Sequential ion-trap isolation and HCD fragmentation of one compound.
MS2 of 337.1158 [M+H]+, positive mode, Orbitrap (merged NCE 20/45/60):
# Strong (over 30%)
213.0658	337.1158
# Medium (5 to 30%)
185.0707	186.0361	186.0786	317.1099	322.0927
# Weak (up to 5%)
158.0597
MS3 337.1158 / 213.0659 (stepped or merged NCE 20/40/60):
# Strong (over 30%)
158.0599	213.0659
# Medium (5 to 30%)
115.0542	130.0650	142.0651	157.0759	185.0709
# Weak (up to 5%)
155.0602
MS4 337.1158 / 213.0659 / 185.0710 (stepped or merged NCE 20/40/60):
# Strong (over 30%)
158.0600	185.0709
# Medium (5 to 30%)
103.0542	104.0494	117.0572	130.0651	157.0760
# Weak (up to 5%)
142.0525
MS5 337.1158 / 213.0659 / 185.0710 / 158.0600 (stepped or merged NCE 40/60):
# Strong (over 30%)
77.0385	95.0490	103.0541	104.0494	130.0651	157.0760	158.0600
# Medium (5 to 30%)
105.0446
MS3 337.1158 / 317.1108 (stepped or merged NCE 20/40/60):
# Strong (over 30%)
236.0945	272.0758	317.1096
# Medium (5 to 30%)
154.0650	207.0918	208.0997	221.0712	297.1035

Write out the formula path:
C17H16F3N2O2+, minus C5H7F3 gives C12H9N2O2+, minus CO gives C11H9N2O+, minus CHN gives C10H8NO+
C17H16F3N2O2+, minus FH gives C17H15F2N2O2+
{"formula": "C17H15F3N2O2", "smiles": "COc1ccc(-c2cccnc2)cc1NC(=O)C1(C(F)(F)F)CC1"}
